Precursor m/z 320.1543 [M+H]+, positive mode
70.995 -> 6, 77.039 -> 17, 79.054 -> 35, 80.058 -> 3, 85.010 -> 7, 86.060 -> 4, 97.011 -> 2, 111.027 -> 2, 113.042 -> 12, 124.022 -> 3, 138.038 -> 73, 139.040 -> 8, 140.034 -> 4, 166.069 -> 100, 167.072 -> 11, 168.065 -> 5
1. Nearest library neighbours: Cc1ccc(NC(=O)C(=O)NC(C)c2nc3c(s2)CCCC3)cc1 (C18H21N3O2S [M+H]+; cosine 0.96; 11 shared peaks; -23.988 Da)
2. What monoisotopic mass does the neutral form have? 319.1467
3. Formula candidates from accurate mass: C9H20F3N5O4 (+0.9 ppm), C15H21N5OS (+1.1 ppm), C20H18FN3 (-4.6 ppm), C10H21F4N5S (+5.2 ppm); 32 CHNOPSFCl formulas within 10 ppm
4. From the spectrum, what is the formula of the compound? C15H21N5OS
5. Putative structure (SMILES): CC(NC(=O)CCCn1cncn1)c1nc2c(s1)CCCC2
6. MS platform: Bruker timsTOF Pro 2
7. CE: 60 eV
8. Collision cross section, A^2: 169.3
